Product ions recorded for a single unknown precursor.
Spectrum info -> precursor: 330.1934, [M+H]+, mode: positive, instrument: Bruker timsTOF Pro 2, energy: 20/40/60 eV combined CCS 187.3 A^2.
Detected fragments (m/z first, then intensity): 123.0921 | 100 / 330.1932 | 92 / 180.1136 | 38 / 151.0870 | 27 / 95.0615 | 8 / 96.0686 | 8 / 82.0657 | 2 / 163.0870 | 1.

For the [M+H]+ case the neutral comes to 330.1934 - 1.0073 = 329.1861 Da.
Elemental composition C17H23N5O2 (+2.9 ppm, RDBE 9), picked from 25 formulas within 10 ppm.
My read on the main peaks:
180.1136 C9H14N3O+, loss of C8H10N2O
151.0870 C8H11N2O+, loss of C9H13N3O
123.0921 C7H11N2+, loss of C10H13N3O2
96.0686 C5H8N2+, loss of C12H16N3O2
95.0615 C5H7N2+, loss of C12H17N3O2
Cleaved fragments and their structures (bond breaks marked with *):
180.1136 *Nc1ccc(N2CCOCC2)cn1
151.0870 *C(=O)Cc1c(C)nn(C)c1C
123.0921 *Cc1c(C)nn(C)c1C
It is N-[5-(morpholin-4-yl)pyridin-2-yl]-2-(1,3,5-trimethyl-1H-pyrazol-4-yl)acetamide, C17H23N5O2; SMILES string Cc1nn(C)c(C)c1CC(=O)Nc1ccc(N2CCOCC2)cn1.
